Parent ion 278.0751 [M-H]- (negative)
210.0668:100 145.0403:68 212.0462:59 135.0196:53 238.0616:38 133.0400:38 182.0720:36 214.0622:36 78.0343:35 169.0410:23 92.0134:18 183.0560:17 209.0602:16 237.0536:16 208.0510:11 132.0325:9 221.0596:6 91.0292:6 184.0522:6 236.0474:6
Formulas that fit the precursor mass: C13H11F2N3O2 (+1.6 ppm), C18H14ClN (+3.2 ppm), C19H9N3 (+9.8 ppm); 28 CHNOPSFCl formulas within 10 ppm. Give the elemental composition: C13H11F2N3O2. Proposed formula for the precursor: C13H10F2N3O2-. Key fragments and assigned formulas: 212.0462 C11H6N3O2-; 210.0668 C12H8N3O-; 135.0196 C6H3N2O2-. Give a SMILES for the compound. O=C(Nc1cccc(OCC(F)F)n1)c1ccncc1. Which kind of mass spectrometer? Bruker timsTOF Pro 2. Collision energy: 40 eV. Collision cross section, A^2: 160.4.
